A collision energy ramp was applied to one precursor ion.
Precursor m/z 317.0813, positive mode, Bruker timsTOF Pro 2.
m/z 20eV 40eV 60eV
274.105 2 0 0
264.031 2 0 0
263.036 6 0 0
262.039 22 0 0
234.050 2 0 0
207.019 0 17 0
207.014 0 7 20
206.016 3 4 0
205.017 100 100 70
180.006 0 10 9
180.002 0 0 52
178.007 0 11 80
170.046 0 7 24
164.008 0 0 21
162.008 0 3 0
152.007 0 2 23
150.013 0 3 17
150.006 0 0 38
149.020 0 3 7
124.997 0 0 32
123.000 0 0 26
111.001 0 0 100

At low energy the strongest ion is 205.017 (C10H6ClN2O+), but at high energy 111.001 (C6H4Cl+) outgrows it.
adduct: [M+H]+
formula: C15H13ClN4O2
smiles: C#CCNC(=O)CNC(=O)c1c[nH]nc1-c1cccc(Cl)c1
